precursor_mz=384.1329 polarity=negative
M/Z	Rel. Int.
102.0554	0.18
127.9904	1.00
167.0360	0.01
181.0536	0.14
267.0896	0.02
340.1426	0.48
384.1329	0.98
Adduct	[M-H]-
Candidate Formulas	C17H24ClN3O5 (-0.7 ppm), C23H22ClF2N (-1.8 ppm), C17H30Cl2FNOS (-1.9 ppm), C18H22ClF2N3O2 (+8.6 ppm), C23H25Cl2N (+9.8 ppm); 104 CHNOPSFCl formulas within 10 ppm
Formula	C17H24ClN3O5
Fragments	340.1426 C16H23ClN3O3-; 181.0536 C9H10ClN2-; 127.9904 C5H3ClNO-; 102.0554 C4H8NO2-
Smiles	CN(C)C(=O)COCC1CN(c2ncc(C(=O)O)cc2Cl)CC(C)(C)O1
Name	5-chloro-6-(6-{[(dimethylcarbamoyl)methoxy]methyl}-2,2-dimethylmorpholin-4-yl)pyridine-3-carboxylic acid
Instrument	Bruker timsTOF Pro 2
Collision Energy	20/40/60 eV combined
Ccs	225.8
